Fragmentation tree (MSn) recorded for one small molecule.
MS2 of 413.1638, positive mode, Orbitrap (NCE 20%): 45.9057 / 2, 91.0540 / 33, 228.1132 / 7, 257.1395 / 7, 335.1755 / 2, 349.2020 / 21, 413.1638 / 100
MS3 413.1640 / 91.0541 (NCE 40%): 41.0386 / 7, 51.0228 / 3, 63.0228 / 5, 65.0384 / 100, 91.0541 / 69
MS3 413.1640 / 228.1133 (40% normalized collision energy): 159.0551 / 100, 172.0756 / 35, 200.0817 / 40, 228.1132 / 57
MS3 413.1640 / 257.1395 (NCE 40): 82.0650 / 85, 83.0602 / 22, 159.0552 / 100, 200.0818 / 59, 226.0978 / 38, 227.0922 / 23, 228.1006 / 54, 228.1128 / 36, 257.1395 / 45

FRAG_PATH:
C21H25N4O3S+, minus C14H18N4O3S gives C7H7+
C21H25N4O3S+, minus C8H11NO2S gives C13H14N3O+
C21H25N4O3S+, minus C7H8O2S gives C14H17N4O+
ADDUCT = [M+H]+
FORMULA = C21H24N4O3S
SMILES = CN(C1CCN(c2nc3ccccc3c(=O)n2C)C1)S(=O)(=O)Cc1ccccc1
